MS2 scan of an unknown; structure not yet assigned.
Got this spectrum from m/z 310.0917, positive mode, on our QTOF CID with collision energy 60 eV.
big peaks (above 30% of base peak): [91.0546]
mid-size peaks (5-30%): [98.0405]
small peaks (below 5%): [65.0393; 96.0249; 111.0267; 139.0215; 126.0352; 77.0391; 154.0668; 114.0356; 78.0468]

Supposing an [M+H]+ ion, M works out to 310.0917 - 1.0073 = 309.0844 Da.
Taking C15H16FNO3S from the 49 candidates at 10 ppm (+3.0 ppm error, RDBE 8).
How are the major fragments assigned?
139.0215 C7H7OS+, loss of C8H10FNO2
126.0352 C6H5FNO+, loss of C9H12O2S
111.0267 C6H7S+, loss of C9H10FNO3
98.0405 C5H5FN+, loss of C10H12O3S
96.0249 C5H3FN+, loss of C10H14O3S
91.0546 C7H7+, loss of C8H10FNO3S
Fragment-to-structure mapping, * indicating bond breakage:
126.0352 *Cn1cc(F)ccc1=O
91.0546 *c1cccc(C)c1
These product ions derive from Cc1cccc(S(=O)(=O)CCCn2cc(F)ccc2=O)c1, molecular formula C15H16FNO3S.
